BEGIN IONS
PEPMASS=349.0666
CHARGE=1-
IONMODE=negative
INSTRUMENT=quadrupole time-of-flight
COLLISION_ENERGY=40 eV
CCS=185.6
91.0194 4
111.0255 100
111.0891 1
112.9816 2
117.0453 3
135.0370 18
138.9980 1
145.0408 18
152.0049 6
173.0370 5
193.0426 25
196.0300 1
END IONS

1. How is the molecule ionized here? [M-H]-
2. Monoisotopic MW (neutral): 350.0737
3. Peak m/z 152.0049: C6H4N2OS-
4. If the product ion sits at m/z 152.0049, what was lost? C10H10FO3
5. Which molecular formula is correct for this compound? C16H15FN2O4S
6. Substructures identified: ester; amide; benzene ring; thiazole; aryl fluoride
7. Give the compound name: prop-2-en-1-yl 2-[2-(2-fluorophenoxy)acetamido]-4-methyl-1,3-thiazole-5-carboxylate
8. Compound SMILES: C=CCOC(=O)c1sc(NC(=O)COc2ccccc2F)nc1C
